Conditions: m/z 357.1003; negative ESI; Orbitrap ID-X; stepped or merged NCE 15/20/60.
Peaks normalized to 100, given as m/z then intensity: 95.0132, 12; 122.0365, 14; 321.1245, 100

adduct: [M+Cl]-
formula: C19H18N2O3
groups: amide, methoxy, benzene ring, pyridine
smiles: COc1cc(OC)cc(C(=O)Nc2cccc3nc(C)ccc23)c1
name: 3,5-dimethoxy-N-(2-methylquinolin-5-yl)benzamide
